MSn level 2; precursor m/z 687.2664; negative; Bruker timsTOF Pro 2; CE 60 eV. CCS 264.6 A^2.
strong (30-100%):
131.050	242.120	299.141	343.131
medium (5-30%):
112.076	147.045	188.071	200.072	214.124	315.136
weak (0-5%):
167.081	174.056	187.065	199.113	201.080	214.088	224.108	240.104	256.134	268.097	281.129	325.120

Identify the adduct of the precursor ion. [2M-H]-. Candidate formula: C18H20N2O5. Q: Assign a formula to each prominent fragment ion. 343.131 C18H19N2O5-; 315.136 C17H19N2O4-; 299.141 C17H19N2O3-; 242.120 C15H16NO2-; 131.050 C9H7O-. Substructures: carboxylic acid; amide; benzene ring; piperidine; furan. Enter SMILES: CNC(=O)C1CCC(C(=O)O)N(C(=O)c2coc3c(C)cccc23)C1.
